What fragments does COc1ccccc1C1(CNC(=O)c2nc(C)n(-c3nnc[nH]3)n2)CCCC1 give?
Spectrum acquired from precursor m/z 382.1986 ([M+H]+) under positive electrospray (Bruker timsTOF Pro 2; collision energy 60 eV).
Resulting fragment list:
{"mz_values": [65.0389, 77.0388, 91.0545, 93.0704, 108.0309, 121.0650, 136.0257, 177.0525], "intensity_values": [3, 2, 84, 7, 9, 18, 33, 100], "ion": ["C5H5+", "C6H5+", "C7H7+", "C7H9+", "", "C8H9O+", "", "C6H5N6O+"]}
Ion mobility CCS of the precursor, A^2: 193.7
